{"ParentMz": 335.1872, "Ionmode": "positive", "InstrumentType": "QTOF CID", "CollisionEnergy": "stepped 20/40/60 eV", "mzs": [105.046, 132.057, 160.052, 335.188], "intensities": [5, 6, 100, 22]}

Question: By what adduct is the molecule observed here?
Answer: [M+H]+
Question: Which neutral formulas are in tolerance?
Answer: C20H22N4O (+1.7 ppm), C9H25ClF2N8O (-2.6 ppm), C15H22F4N4 (+5.6 ppm), C13H27N4O4P (+8.8 ppm), C14H26F4O4 (+9.6 ppm); 33 CHNOPSFCl formulas within 10 ppm
Question: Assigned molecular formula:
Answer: C20H22N4O
Question: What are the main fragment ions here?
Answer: 160.052 C8H6N3O+; 132.057 C7H6N3+
Question: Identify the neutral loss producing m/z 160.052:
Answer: C12H17N
Question: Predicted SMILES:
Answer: Cc1ccn2ncc(C(=O)N3CCCC3CCc3ccccc3)c2n1
